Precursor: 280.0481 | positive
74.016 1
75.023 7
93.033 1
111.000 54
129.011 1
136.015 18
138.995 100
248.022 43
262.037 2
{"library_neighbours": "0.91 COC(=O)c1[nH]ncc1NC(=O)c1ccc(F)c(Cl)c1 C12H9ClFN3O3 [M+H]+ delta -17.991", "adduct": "[M+H]+", "neutral_mass": "279.0411", "candidate_formulas": "C12H10ClN3O3 (-0.9 ppm), C9H13NO7S (-1.6 ppm), C10H9ClF3N3O (+7.9 ppm); 42 CHNOPSFCl formulas within 10 ppm", "formula": "C12H10ClN3O3", "fragments": "248.022 C11H7ClN3O2+; 138.995 C7H4ClO+; 136.015 C5H2N3O2+; 111.000 C6H4Cl+; 75.023 C6H3+", "neutral_losses": "CH4O (methanol) to 248.022", "smiles": "COC(=O)c1n[nH]cc1NC(=O)c1ccccc1Cl", "instrument": "Bruker timsTOF Pro 2", "collision_energy": "20/40/60 eV combined", "ccs": "240.8"}
